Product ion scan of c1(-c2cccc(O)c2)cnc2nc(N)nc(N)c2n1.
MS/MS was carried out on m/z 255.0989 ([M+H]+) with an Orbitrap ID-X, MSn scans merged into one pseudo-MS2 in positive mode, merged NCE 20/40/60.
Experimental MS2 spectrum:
Abundant (above 30% of base peak):
255.0992 [C12H11N6O+] 169.0398
Less abundant (5-30%):
238.0728 [C12H8N5O+] 214.0614 213.0774 196.0507 187.0504 168.0558 144.0445 143.0366 116.0495 114.0338 89.0386 88.0182 65.0386 [C5H5+] 63.0229 [C5H3+]
Low abundance (below 5%):
186.0663 162.0551 132.0444 120.0444
